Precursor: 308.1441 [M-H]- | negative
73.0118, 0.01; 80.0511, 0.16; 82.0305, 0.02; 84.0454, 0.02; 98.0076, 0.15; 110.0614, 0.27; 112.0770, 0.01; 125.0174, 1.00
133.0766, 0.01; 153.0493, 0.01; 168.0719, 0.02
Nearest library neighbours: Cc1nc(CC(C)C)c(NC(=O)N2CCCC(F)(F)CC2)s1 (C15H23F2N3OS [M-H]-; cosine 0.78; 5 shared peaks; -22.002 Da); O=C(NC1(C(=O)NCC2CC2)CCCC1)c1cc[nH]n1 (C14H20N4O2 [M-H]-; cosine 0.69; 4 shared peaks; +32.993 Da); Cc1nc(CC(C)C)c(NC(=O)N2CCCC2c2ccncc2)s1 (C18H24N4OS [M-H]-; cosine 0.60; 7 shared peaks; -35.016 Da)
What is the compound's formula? C15H23N3O2S
Tentative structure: N1(C(=O)Nc2sc(C)nc2CC(C)C)C2CCC1COC2
What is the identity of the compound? N-[2-methyl-4-(2-methylpropyl)-1,3-thiazol-5-yl]-3-oxa-8-azabicyclo[3.2.1]octane-8-carboxamide
Instrument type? Bruker timsTOF Pro 2
Which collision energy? 60 eV
CCS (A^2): 177.4
